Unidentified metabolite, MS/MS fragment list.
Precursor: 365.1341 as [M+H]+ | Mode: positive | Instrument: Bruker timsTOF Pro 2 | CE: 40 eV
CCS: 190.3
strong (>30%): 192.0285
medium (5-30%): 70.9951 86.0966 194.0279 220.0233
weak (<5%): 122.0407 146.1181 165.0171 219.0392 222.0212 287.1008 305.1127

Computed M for [M+H]+: 365.1341 - 1.0073 = 364.1268
Within 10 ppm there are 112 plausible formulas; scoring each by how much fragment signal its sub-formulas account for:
C15H22F2N2O4S 0.0 ppm, 99%
C13H16F4N6O2 -0.7 ppm, 99%
C14H20F3N4O2P -2.1 ppm, 99%
C18H21FN2O3S +3.1 ppm, 100%
C18H21FN2O3S was retained as the molecular formula: +3.1 ppm, RDBE 9, best fragment agreement.
Observed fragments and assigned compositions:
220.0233 C11H7FNOS+, loss of C7H15NO2
192.0285 C10H7FNS+, loss of C8H15NO3
86.0966 C5H12N+, loss of C13H10FNO3S; leucine/isoleucine immonium
Note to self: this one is C(C(=O)NC(CC(C)C)C(=O)OC)c1csc(-c2ccc(F)cc2)n1, C18H21FN2O3S.
